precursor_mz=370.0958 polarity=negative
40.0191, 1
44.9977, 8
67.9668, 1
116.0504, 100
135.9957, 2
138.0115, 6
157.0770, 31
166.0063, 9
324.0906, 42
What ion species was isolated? [M+HCOO]-
Assigned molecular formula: C18H16ClN3O
Assign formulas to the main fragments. 324.0906 C18H15ClN3O-, 166.0063 C8H5ClNO-, 157.0770 C10H9N2-, 138.0115 C7H5ClN-, 116.0504 C8H6N-
What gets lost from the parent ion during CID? CH2O2 (formic acid from the adduct) to 324.0906
What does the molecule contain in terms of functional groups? amide; benzene ring; pyrazole; aryl chloride
Output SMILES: Cc1cc(C(=O)NCc2ccc(Cl)cc2)n(-c2ccccc2)n1
Compound: N-[(4-CHLOROPHENYL)METHYL]-3-METHYL-1-PHENYL-1H-PYRAZOLE-5-CARBOXAMIDE
MS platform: Orbitrap ID-X, MSn scans merged into one pseudo-MS2
Which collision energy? NCE 15/20/40/60 merged
